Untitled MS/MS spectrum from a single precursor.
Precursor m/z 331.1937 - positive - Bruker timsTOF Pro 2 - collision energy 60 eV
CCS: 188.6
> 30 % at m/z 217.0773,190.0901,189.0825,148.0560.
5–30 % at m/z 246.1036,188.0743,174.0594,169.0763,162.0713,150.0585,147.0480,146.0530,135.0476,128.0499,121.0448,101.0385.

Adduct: [M+H]+
Formula: C18H23FN4O
Smiles: Cc1cc(C)n(-c2ccc(C(=O)N3CC(C)NC(C)C3)cc2F)n1
